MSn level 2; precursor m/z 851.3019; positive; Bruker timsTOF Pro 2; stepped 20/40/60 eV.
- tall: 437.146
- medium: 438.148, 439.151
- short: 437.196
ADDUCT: [2M+Na]+
FORMULA: C23H21F3N2O2
